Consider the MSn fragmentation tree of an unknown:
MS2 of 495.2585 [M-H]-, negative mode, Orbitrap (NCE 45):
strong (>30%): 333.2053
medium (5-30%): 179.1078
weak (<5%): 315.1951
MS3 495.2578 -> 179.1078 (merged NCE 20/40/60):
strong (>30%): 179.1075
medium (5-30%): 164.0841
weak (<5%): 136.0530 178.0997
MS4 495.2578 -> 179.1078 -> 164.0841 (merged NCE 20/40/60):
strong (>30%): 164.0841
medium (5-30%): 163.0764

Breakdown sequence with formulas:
C26H39O9- -(C15H24O7)-> C11H15O2- -(CH3)-> C10H12O2-
Question: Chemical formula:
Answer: C26H40O9
Question: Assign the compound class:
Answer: Terpene glycosides
Question: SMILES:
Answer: CC(C)c1cc2c(c(O)c1OC1OC(CO)C(O)C(O)C1O)CC1(O)CCC(O)C(C)(C)C1CC2
